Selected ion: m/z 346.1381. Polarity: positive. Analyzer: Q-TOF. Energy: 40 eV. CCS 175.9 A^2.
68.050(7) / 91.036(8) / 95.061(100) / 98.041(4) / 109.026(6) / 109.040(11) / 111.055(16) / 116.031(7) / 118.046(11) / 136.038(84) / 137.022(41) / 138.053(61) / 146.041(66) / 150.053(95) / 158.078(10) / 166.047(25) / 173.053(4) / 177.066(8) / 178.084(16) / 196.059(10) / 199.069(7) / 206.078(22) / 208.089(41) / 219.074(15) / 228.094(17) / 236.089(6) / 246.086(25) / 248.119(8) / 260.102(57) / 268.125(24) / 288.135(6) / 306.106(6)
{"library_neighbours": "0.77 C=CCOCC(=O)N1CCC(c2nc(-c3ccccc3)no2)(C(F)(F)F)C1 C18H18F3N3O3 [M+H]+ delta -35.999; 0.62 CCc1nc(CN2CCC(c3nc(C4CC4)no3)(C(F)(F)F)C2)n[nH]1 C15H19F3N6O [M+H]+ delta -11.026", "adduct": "[M+H]+", "formula": "C15H18F3N3O3", "smiles": "C=CCOCC(=O)N1CCC(c2nc(C3CC3)no2)(C(F)(F)F)C1", "name": "1-[3-(3-cyclopropyl-1,2,4-oxadiazol-5-yl)-3-(trifluoromethyl)pyrrolidin-1-yl]-2-(prop-2-en-1-yloxy)ethan-1-one"}
